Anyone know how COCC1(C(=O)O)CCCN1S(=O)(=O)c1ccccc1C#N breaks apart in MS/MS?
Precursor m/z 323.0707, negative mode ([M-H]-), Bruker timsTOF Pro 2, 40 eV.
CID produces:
102.035=1.00 "C7H4N-"; 118.031=0.07; 165.997=0.06 "C7H4NO2S-"; 117.046=0.03
Ion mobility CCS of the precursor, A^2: 166.6
